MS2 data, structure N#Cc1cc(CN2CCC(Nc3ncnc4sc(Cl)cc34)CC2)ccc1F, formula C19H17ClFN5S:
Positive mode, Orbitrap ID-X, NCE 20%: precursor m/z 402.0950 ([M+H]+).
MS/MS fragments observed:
strong (>30%): 217.1138
medium (5-30%): 252.0358 402.0952
weak (<5%): 134.0404 163.0665
